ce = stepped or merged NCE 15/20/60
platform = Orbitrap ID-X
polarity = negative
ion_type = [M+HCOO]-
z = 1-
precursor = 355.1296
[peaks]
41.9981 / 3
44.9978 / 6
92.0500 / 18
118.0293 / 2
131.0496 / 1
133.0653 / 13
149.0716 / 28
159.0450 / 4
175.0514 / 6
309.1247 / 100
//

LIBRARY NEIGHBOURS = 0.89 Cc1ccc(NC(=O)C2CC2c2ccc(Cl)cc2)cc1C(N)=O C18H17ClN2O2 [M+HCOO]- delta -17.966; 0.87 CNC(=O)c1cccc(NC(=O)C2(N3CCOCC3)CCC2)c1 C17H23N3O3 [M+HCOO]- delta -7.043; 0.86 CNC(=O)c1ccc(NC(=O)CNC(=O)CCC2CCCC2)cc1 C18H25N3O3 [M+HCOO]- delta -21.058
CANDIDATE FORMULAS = C18H18N2O3 (-1.1 ppm), C13H18F4N2O2 (+3.1 ppm), C11H18N8OS (-3.3 ppm), C13H21F3N2OS (-4.1 ppm), C12H24Cl2N4O (-4.3 ppm); 21 CHNOPSFCl formulas within 5 ppm
FORMULA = C18H18N2O3
DIAGNOSTIC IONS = 41.9981 = cyanate
SMILES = O=C(Nc1cccc(C(=O)NC)c1)C1CCOc2ccccc21
